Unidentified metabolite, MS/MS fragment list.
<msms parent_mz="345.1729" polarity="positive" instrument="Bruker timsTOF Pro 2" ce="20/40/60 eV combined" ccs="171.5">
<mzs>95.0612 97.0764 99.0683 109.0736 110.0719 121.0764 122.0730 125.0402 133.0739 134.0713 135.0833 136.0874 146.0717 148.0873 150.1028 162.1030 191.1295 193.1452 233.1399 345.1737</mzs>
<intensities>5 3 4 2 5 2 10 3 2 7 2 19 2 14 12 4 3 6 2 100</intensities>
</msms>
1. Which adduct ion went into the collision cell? [M+H]+
2. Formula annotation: C18H21FN4O2
3. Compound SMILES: Cc1ccc(N2CCCN(C(=O)COc3ccccc3F)CC2)nn1
